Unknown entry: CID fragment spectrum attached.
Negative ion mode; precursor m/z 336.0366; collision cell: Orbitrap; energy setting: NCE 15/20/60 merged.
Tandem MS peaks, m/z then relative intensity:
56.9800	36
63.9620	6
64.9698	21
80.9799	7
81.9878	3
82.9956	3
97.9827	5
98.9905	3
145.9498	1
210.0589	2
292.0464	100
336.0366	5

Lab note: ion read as [M-H]-, so M = 336.0366 + 1.0073 = 337.0439 Da.
Only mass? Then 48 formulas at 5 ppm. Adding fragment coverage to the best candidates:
C15H15NO4S2 -1.1 ppm, 100%
C10H16ClN5O2S2 +1.4 ppm, 100%
C9H16N5O3PS2 +2.0 ppm, 100%
C8H18ClFN3O4PS +3.1 ppm, 100%
C14H13FN3O2PS -3.4 ppm, 100%
Tied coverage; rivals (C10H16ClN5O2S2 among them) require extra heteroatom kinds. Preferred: C15H15NO4S2, -1.1 ppm, RDBE 9.
How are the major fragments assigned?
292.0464 C14H14NO2S2-, loss of carbon dioxide (CO2)
97.9827 C4H2OS-, loss of C11H12NO3S
80.9799 C4HS-, loss of C11H13NO4S
64.9698 HO2S-, loss of C15H13NO2S
63.9620 O2S-, loss of C15H14NO2S
Hence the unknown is O=C(O)c1ccc(S(=O)(=O)N2CCCC2c2ccccc2)s1, corresponding to C15H15NO4S2.
